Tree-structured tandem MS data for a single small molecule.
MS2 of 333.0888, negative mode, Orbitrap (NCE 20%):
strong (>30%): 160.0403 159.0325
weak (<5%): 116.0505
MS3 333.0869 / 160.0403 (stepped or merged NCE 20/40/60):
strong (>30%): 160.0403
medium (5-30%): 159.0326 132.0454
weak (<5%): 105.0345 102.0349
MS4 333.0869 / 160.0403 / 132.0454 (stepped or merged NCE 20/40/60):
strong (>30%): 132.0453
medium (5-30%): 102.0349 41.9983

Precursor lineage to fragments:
C19H13N2O4-, minus C10H7NO2 gives C9H6NO2-, minus CO gives C8H6NO-
Give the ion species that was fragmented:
[M-H]-
Top-ranked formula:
C19H14N2O4
Proposed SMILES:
O=C(O)C(Cc1c[nH]c2ccccc12)N1C(=O)c2ccccc2C1=O
